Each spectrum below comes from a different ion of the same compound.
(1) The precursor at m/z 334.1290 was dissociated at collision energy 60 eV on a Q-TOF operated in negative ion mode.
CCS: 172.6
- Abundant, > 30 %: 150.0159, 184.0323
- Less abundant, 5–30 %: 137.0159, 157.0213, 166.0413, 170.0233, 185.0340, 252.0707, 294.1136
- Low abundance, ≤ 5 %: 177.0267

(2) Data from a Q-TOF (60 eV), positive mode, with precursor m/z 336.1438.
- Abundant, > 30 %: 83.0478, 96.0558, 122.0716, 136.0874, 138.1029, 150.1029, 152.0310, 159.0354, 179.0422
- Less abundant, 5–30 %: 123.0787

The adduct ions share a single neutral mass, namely 335.1363 from 334.1290 as [M-H]-; 335.1365 from 336.1438 as [M+H]+.
1. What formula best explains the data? C16H16F3N5
2. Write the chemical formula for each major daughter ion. from the [M-H]- precursor, 252.0707 C13H7FN5-, 177.0267 C9H3F2N2-, 170.0233 C8H3F3N-, 157.0213 C9H2FN2-, 150.0159 C8H2F2N-
3. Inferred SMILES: N#Cc1ccc(C(F)(F)F)c(NCc2nnc3n2CCCCC3)c1
